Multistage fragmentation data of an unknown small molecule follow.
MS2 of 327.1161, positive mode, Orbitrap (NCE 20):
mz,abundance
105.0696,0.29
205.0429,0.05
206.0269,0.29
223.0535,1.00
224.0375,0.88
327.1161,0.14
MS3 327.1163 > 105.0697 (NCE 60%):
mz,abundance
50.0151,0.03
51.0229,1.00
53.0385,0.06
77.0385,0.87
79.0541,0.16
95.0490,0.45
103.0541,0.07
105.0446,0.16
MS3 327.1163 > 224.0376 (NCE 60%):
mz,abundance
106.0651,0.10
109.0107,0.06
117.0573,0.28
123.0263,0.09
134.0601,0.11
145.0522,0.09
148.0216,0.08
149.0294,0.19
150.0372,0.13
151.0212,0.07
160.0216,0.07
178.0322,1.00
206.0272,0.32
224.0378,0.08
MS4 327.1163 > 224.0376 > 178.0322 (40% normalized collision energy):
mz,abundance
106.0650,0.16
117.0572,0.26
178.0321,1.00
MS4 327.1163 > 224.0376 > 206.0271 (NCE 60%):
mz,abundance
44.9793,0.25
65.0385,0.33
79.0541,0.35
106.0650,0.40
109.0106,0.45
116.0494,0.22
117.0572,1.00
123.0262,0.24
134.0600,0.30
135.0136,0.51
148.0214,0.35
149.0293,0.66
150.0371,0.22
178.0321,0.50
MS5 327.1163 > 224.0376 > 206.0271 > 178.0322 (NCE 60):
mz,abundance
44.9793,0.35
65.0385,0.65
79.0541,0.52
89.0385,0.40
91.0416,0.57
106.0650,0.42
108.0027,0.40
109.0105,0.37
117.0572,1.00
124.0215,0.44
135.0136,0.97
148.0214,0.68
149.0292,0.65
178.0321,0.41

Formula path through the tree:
C18H19N2O2S+ -(C10H10N2O2S)-> C8H9+
Question: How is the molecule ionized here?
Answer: [M+H]+
Question: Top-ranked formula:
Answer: C18H18N2O2S
Question: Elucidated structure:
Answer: Cc1sc2ccn(C)c(=O)c2c1C(=O)NC(C)c1ccccc1
Question: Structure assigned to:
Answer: 2,5-DIMETHYL-4-OXO-N-(1-PHENYLETHYL)-4H,5H-THIENO[3,2-C]PYRIDINE-3-CARBOXAMIDE
